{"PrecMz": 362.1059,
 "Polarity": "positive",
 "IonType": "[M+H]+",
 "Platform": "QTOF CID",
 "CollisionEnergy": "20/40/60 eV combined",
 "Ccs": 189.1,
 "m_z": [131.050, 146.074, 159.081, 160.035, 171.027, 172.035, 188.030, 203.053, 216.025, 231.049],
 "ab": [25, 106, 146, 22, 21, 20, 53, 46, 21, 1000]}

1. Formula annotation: C18H19NO5S
2. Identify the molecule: 4-[4-(4-methoxyphenyl)-5-methylthiophene-2-carbonyl]morpholine-3-carboxylic acid
3. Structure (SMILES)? COc1ccc(-c2cc(C(=O)N3CCOCC3C(=O)O)sc2C)cc1
